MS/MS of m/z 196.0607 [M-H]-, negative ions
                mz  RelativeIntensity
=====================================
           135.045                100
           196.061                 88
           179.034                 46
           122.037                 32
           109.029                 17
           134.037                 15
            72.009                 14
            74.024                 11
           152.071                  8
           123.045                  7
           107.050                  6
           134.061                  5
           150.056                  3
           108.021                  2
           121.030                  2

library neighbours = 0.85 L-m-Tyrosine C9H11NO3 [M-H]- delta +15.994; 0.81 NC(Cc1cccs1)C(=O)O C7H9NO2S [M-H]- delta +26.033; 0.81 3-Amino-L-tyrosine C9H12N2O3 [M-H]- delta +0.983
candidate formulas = C10H12FNS (+2.7 ppm), C7H13F2NOS (-3.1 ppm), C9H11NO4 (-4.2 ppm)
formula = C9H11NO4
neutral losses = H3N (ammonia) to 179.034
diagnostic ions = 74.024 = glycinate
name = Dl-dopa
smiles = NC(Cc1ccc(O)c(O)c1)C(=O)O
reported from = Mucuna pruriens, Vicia faba, Beta vulgaris, Mucuna urens and 6 more
instrument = Orbitrap ID-X
collision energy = stepped or merged NCE 20/30/60
